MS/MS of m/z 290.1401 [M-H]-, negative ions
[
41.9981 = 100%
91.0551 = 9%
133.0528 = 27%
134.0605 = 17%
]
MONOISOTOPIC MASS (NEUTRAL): 291.1471. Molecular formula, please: C16H21NO4. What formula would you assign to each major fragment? 134.0605 C8H8NO-; 133.0528 C8H7NO-; 91.0551 C7H7-; 41.9981 CNO-. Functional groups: carboxylic acid, amide, methoxy, benzene ring. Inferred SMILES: COC1CCCCC1NC(=O)c1cccc(CC(=O)O)c1. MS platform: Orbitrap ID-X. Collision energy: NCE 60.
